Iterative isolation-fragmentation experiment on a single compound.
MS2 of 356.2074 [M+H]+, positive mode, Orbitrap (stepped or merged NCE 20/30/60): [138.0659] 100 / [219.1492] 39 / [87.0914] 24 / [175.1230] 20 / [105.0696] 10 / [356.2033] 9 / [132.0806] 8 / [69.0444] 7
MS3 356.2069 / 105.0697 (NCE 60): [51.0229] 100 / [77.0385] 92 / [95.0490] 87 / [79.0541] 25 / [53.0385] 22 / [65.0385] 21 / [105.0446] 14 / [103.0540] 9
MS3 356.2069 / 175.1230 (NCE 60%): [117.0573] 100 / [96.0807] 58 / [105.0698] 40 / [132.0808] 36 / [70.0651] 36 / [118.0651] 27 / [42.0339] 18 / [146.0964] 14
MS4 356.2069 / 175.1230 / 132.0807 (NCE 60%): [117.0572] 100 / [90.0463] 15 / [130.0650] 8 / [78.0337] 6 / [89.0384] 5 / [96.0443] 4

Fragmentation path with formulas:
C19H26N5O2+, minus C11H17N5O2 gives C8H9+
C19H26N5O2+, minus C8H11N3O2 gives C11H15N2+, minus C2H5N gives C9H10N+
1. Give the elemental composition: C19H25N5O2
2. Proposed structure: Cc1ccc(CC(=O)N2CCN(C(=O)Nc3cc(C)nn3C)CC2)cc1
